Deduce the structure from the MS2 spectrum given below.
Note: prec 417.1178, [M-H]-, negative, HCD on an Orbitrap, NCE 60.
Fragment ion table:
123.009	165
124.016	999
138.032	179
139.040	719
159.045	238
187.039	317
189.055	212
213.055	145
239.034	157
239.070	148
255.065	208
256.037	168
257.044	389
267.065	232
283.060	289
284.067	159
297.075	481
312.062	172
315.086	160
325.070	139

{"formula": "C21H22O9", "rdbe": "11", "groups": "carboxylic acid; phenol; alcohol; methoxy; benzene ring", "smiles": "COc1cc(C2c3cc4c(c(O)c3CC(CO)C2C(=O)O)OCO4)cc(OC)c1O"}
